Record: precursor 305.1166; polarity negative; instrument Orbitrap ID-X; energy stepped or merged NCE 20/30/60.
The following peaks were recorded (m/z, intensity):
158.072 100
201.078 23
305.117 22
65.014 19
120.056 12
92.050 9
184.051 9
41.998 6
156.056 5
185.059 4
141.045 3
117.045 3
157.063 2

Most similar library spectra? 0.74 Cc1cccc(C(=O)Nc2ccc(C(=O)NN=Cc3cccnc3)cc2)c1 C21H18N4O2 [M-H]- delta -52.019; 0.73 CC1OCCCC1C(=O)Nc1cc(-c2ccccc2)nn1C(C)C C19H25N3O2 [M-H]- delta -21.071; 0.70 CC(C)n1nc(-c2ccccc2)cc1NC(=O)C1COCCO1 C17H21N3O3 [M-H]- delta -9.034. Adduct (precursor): [M-H]-. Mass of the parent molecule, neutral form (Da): 306.1229. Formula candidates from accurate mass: C14H23ClO5 (+1.6 ppm), C14H19N4O2P (-2.2 ppm), C18H17F3O (+2.4 ppm), C16H14N6O (+3.2 ppm), C10H21F3N2O3S (+4.5 ppm); 22 CHNOPSFCl formulas within 5 ppm. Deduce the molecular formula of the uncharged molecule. C16H14N6O. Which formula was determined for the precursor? C16H13N6O-. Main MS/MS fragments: 201.078 C10H9N4O-, 184.051 C10H6N3O-, 158.072 C9H8N3-, 120.056 C6H6N3-, 65.014 C3HN2-. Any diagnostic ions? 41.998 = cyanate. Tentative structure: Nc1c(C(=O)NN=Cc2cccnc2)cnn1-c1ccccc1.
